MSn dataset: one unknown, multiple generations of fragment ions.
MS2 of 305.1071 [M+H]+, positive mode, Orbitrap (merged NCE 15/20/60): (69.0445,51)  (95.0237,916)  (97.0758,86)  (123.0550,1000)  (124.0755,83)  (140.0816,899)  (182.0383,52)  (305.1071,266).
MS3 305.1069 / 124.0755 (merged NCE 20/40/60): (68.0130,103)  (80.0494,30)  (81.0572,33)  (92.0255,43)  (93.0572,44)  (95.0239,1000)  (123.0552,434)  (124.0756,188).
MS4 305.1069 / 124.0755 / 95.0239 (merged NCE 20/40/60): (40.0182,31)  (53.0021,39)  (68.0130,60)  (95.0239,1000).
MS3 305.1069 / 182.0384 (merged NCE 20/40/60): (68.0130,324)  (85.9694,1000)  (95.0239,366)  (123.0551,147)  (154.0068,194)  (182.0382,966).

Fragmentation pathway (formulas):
C14H17N4O2S+, minus C7H7N3OS gives C7H10NO+
C14H17N4O2S+, minus C7H9NO gives C7H8N3OS+
- Formula: C14H16N4O2S
- Proposed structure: CCn1cc(C(=O)NC(=S)Nc2cccc(OC)c2)cn1
